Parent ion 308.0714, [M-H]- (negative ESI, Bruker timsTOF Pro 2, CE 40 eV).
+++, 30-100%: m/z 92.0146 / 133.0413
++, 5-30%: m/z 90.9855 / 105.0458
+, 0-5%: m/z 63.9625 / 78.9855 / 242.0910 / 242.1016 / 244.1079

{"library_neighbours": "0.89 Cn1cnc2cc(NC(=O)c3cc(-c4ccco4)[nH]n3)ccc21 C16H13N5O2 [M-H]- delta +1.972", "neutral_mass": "309.0783", "candidate_formulas": "C13H15N3O4S (+1.1 ppm), C8H18F3N3O2S2 (-1.9 ppm), C10H14ClF2N5O2 (-5.6 ppm), C14H16NO5P (+6.7 ppm), C13H18ClF2NOS (+6.8 ppm); 57 CHNOPSFCl formulas within 10 ppm", "formula": "C13H15N3O4S", "smiles": "O=C(NCC1CCS(=O)(=O)C1)c1cc(-c2ccco2)[nH]n1"}
